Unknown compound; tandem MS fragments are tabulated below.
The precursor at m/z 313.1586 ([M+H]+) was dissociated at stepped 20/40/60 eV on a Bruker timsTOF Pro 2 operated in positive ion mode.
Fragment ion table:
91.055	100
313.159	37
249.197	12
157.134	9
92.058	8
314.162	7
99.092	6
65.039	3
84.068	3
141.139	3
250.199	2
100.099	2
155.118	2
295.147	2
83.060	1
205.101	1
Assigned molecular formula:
C15H24N2O3S
Groups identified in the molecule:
alcohol; tertiary amine; sulfonamide; benzene ring; piperazine
Deduced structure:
CCC(O)CN1CCN(S(=O)(=O)Cc2ccccc2)CC1
